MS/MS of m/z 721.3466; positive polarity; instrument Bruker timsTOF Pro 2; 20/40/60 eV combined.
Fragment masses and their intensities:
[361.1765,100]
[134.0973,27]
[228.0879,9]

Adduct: [2M+H]+
Formula: C19H24N2O5
Precursor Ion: C38H49N4O10+
Fragments: 361.1765 C19H25N2O5+, 228.0879 C10H14NO5+, 134.0973 C9H12N+
Smiles: Cc1cccc(N2CC(C(=O)N3CCOC(CC(=O)O)C3)CC2=O)c1C
